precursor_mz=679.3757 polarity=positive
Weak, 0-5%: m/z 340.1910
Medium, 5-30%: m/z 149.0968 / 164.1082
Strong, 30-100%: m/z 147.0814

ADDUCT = [2M+H]+
FORMULA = C21H25NO3
FRAGMENTS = 164.1082 C10H14NO+, 149.0968 C10H13O+, 147.0814 C10H11O+
SMILES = CCCOc1cccc(CC(=O)NCCc2ccc3c(c2)CCO3)c1
INSTRUMENT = Bruker timsTOF Pro 2
COLLISION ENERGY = 60 eV
CCS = 263.1
